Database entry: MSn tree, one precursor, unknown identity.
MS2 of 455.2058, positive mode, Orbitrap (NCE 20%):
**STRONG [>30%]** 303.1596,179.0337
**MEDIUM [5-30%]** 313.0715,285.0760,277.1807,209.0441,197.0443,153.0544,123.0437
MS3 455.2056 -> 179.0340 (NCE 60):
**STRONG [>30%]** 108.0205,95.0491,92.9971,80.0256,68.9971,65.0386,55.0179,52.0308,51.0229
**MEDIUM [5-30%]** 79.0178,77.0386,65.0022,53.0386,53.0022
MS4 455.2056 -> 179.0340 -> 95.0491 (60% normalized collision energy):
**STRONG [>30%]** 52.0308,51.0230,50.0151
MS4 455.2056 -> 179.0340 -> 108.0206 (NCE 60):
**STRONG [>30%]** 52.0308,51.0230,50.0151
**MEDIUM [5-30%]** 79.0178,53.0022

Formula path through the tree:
C26H31O7+ -(C17H24O3)-> C9H7O4+ -(C3O3)-> C6H7O+
C26H31O7+ -(C17H24O3)-> C9H7O4+ -(C3H3O2)-> C6H4O2+
Precursor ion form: [M+H]+. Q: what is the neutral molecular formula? C26H30O7. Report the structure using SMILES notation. O1c2c(CC(CC=C(C)C)C(=C)C)c(O)cc(OC)c2C(=O)C(O)C1c1ccc(O)cc1O. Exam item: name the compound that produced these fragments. Kushenol I. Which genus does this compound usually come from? Sophora.
